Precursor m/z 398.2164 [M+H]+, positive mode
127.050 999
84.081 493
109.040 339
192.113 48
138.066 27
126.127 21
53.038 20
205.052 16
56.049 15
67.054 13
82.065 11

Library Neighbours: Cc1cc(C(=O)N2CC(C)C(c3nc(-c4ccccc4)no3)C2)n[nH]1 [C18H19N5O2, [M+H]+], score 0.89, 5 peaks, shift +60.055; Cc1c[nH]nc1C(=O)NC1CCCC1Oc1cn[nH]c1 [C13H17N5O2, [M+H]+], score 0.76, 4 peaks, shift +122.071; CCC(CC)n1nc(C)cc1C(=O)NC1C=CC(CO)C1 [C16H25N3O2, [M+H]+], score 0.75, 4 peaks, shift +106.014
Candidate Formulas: C19H26F3N5O (+0.4 ppm), C18H37Cl2N3S (+1.5 ppm), C16H33ClFN5OS (+3.2 ppm), C14H29F2N7O2S (+5.0 ppm); 28 CHNOPSFCl formulas within 5 ppm
Formula: C19H26F3N5O
Fragments: 192.113 C10H14N3O+; 109.040 C5H5N2O+; 84.081 C5H10N+
Smiles: CCC(CC)n1nc(C)cc1C(=O)N1CCCC(n2ccc(C(F)(F)F)n2)C1
Name: 1-[3-methyl-1-(pentan-3-yl)-1H-pyrazole-5-carbonyl]-3-[3-(trifluoromethyl)-1H-pyrazol-1-yl]piperidine
Instrument: Orbitrap ID-X
Collision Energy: 60% (normalized)
